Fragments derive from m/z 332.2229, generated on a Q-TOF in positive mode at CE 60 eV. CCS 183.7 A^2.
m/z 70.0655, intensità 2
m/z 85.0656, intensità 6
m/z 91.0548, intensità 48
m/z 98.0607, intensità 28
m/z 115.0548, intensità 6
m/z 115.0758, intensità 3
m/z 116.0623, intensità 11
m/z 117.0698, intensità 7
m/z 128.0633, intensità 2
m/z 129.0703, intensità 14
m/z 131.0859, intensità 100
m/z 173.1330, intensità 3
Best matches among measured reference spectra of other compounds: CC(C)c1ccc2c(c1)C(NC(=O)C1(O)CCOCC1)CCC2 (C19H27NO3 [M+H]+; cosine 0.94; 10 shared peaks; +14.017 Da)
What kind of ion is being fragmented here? [M+H]+
Calc. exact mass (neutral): 331.2147
Formulas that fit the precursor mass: C13H29N7OS (+0.6 ppm), C20H29NO3 (+2.7 ppm), C15H30ClN5O (+5.2 ppm), C14H30N5O2P (+5.8 ppm); 12 CHNOPSFCl formulas within 10 ppm
Formula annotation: C20H29NO3
Key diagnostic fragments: 91.0548 = benzyl/tropylium
Assigned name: 4-methoxy-N-[(1R)-7-(propan-2-yl)-1,2,3,4-tetrahydronaphthalen-1-yl]oxane-4-carboxamide
Structure, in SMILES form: COC1(C(=O)NC2CCCc3ccc(C(C)C)cc32)CCOCC1
